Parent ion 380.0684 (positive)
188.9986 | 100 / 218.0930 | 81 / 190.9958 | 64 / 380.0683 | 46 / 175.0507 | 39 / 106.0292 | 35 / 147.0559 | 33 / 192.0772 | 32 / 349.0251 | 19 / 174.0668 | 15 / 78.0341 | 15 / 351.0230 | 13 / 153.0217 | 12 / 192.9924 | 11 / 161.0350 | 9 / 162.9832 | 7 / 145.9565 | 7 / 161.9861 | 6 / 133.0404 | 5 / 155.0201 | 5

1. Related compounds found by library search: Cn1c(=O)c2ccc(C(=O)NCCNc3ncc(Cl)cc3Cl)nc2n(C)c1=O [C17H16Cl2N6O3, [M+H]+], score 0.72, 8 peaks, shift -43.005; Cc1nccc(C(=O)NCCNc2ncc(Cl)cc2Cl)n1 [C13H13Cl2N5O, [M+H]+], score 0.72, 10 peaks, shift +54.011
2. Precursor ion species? [M+H]+
3. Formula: C16H15Cl2N5O2
4. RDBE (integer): 11
5. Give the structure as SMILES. Cc1cc(C(=O)NCCNc2ncc(Cl)cc2Cl)c2c(C)noc2n1
6. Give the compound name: N-{2-[(3,5-dichloropyridin-2-yl)amino]ethyl}-3,6-dimethyl-[1,2]oxazolo[5,4-b]pyridine-4-carboxamide
7. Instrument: Bruker timsTOF Pro 2
8. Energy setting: stepped 20/40/60 eV
9. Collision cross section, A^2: 190.1
